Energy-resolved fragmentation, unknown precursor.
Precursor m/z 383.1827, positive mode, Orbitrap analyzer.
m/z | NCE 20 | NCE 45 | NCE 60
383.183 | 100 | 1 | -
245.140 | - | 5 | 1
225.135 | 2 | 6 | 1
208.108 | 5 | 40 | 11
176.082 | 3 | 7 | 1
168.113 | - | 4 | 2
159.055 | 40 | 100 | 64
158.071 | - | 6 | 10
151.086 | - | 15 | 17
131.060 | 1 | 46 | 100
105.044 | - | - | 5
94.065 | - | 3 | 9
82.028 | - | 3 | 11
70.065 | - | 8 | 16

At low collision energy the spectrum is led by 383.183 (C19H23N6O3+); at high energy, 131.060 (C8H7N2+) takes over.
1. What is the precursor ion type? [M+H]+
2. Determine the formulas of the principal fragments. 208.108 C10H14N3O2+; 159.055 C9H7N2O+; 131.060 C8H7N2+; 82.028 C4H4NO+; 70.065 C4H8N+
3. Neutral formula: C19H22N6O3
4. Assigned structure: Cn1c(N2CCC(NC(=O)Cc3cn4ccccc4n3)C2)cc(=O)n(C)c1=O
